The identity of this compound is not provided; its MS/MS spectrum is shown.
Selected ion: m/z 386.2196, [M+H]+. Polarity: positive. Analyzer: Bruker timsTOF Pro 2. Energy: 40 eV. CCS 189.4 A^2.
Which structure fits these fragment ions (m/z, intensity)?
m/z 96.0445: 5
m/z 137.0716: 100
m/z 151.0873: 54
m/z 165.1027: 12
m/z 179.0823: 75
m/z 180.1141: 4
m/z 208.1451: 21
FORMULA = C20H27N5O3
SMILES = CCOc1cccc(N2CCN(C(=O)CCc3c(C)nc(C)[nH]c3=O)CC2)n1
